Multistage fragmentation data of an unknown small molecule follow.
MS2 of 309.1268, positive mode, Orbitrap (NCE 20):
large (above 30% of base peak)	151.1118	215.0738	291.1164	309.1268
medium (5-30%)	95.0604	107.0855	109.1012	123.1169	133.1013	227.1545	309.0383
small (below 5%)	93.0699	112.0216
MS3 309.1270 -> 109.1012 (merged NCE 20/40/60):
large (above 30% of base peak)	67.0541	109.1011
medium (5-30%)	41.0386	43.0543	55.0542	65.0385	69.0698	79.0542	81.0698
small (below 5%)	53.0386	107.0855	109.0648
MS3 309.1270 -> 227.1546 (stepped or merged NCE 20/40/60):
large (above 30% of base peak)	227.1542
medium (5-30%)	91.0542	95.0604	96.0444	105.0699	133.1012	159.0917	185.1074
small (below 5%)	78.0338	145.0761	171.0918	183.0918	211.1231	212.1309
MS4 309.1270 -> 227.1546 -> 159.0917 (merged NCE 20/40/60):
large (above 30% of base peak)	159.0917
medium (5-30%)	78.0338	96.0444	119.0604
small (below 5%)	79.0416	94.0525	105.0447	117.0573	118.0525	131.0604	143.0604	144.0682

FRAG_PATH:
C15H21N2O3S+ -(C7H8N2O3S)-> C8H13+
- How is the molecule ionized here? [M+H]+
- Molecular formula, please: C15H20N2O3S
- SMILES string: CC1(C)C2CCC1(CS(=O)(=O)Nc1ccccn1)C(=O)C2
